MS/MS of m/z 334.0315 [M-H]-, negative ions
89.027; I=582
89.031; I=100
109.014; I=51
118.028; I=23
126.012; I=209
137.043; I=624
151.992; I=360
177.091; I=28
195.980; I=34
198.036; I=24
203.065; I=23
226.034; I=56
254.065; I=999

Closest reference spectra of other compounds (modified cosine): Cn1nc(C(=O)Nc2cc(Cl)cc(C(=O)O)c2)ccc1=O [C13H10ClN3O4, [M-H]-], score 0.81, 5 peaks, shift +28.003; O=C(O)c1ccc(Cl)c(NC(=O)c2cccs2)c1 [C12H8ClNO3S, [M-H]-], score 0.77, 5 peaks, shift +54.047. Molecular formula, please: C16H14ClNO3S. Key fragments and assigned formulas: 254.065 C15H12NOS-, 151.992 C7H3ClNO-, 137.043 C8H9S-, 126.012 C6H5ClN-, 89.027 C6H3N-. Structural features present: carboxylic acid; amide; benzene ring; thiophene; aryl chloride. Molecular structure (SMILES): O=C(O)c1ccc(Cl)c(NC(=O)c2cc3c(s2)CCCC3)c1. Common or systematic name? 4-chloro-3-(4,5,6,7-tetrahydro-1-benzothiophene-2-amido)benzoic acid. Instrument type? Bruker timsTOF Pro 2. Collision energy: 40 eV. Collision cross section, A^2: 179.4.
